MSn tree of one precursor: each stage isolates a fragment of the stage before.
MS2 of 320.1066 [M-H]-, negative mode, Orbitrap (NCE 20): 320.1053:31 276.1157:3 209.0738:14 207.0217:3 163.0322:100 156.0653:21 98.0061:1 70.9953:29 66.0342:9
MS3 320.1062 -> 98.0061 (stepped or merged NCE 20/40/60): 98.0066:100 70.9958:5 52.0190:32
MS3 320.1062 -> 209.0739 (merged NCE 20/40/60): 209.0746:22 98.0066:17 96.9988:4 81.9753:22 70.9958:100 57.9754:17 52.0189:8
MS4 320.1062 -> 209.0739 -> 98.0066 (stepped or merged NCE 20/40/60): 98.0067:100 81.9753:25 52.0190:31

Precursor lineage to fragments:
C15H18N3O3S- -(C11H14N2O3)-> C4H4NS-
C15H18N3O3S- -(C5H5NO2)-> C10H13N2OS- -(C6H9NO)-> C4H4NS-
{"formula": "C15H19N3O3S", "smiles": "CCC(C)C(NC(=O)c1sc(-n2cccc2)nc1C)C(=O)O", "name": "EiM08-09946"}
